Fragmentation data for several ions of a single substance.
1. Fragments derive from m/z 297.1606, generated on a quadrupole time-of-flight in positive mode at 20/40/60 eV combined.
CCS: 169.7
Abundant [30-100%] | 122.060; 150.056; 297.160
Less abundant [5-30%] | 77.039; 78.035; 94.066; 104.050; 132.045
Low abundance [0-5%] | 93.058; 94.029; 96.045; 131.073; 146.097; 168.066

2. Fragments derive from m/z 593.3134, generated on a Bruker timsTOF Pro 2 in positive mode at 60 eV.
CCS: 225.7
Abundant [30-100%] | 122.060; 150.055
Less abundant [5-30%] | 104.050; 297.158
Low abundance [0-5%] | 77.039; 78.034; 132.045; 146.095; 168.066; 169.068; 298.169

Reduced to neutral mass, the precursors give 296.1533 from 297.1606 as [M+H]+, 296.1531 from 593.3134 as [2M+H]+.
FORMULA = C18H20N2O2
FRAGMENTS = from the [M+H]+ precursor, 150.056 C8H8NO2+, 122.060 C7H8NO+, 104.050 C7H6N+, 94.066 C6H8N+, 78.035 C5H4N+
NAME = 1-(3-ethoxypyridine-2-carbonyl)-5,6-dimethyl-2,3-dihydro-1H-indole
SMILES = c1(C(=O)N2CCc3cc(C)c(C)cc32)ncccc1OCC
